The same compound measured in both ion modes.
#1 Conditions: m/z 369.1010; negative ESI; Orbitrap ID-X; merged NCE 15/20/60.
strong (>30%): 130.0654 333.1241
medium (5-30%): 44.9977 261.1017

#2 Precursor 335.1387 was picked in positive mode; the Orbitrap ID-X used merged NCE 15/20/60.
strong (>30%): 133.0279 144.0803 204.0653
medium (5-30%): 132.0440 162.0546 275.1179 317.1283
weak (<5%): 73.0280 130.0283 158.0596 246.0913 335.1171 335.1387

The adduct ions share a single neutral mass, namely 334.1316 from 369.1010 as [M+Cl]-; 334.1314 from 335.1387 as [M+H]+.
Question: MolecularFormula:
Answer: C20H18N2O3
Question: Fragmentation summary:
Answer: from the [M+Cl]- precursor, 333.1241 C20H17N2O3-, 44.9977 CHO2-
Question: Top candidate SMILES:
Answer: Cc1[nH]c2ccccc2c1C1c2ccccc2C(=O)N1CCC(=O)O
